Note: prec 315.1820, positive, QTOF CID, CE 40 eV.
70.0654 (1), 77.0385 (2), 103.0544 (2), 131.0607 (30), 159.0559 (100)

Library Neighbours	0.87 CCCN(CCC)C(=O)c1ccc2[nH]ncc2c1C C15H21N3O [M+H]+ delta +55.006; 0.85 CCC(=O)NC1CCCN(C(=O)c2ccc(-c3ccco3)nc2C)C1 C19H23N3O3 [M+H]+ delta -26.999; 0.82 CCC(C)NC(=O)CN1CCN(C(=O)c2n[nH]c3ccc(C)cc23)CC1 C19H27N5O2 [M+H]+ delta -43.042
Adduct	[M+H]+
Formula	C17H22N4O2
Precursor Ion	C17H23N4O2+
Fragments	159.0559 C9H7N2O+; 131.0607 C8H7N2+
Smiles	c12ccc(C(=O)NC3CCN(C(=O)C(C)C)C3)c(C)c1cn[nH]2
